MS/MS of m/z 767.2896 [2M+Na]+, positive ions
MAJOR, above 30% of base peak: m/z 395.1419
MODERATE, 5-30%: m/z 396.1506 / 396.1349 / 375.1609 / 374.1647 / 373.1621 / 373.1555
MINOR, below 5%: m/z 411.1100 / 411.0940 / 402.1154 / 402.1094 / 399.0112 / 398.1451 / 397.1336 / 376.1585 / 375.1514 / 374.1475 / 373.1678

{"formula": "C20H24N2O3S", "precursor_ion": "C40H48N4NaO6S2+", "instrument": "Bruker timsTOF Pro 2", "collision_energy": "20 eV"}
